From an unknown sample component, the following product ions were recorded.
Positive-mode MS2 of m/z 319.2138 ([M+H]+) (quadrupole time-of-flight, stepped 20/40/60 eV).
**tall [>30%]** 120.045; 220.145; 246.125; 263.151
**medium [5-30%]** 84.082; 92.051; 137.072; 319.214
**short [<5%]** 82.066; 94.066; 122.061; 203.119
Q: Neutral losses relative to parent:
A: C4H8 (butene) to 263.151
Q: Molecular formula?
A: C17H26N4O2
Q: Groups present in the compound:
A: amide; urea; pyridine; piperidine
Q: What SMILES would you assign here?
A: n1cc(C)cc(C(=O)NC2CCN(C(=O)NC(C)(C)C)CC2)c1
